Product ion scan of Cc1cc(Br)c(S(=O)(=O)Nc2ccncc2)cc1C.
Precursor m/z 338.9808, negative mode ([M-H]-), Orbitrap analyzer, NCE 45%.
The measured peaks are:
78.9180	100;
92.0371	44;
93.0449	31;
155.9988	3;
195.0915	7;
259.0534	4;
275.0175	3;
338.9791	11
